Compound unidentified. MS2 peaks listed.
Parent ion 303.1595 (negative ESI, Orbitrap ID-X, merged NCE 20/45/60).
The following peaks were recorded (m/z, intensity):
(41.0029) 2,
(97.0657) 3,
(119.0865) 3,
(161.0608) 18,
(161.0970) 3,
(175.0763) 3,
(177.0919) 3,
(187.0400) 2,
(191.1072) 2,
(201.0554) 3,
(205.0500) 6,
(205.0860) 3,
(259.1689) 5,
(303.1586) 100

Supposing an [M-H]- ion, M works out to 303.1595 + 1.0073 = 304.1668 Da.
Entry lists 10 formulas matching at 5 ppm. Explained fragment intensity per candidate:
C8H22F2N6O4 -0.9 ppm, 91%
C18H24O4 -2.2 ppm, 100%
C9H23F3N6S +3.5 ppm, 57%
Fragment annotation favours C18H24O4, with a -2.2 ppm error and RDBE of 7.
Identify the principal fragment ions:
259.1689 C17H23O2-, loss of carbon dioxide (CO2)
205.0500 C11H9O4-, loss of C7H14
201.0554 C12H9O3-, loss of C6H14O
175.0763 C11H11O2-, loss of C7H12O2
161.0608 C10H9O2-, loss of C8H14O2
119.0865 C9H11-, loss of C9H12O4
Compound: (R)-7-butyl-6,8-dihydroxy-3-[(3E)-pent-3-en-1-yl]-3,4-dihydroisochromen-1-one. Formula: C18H24O4. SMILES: C1c2cc(O)c(CCCC)c(O)c2C(=O)OC1CCC=CC.
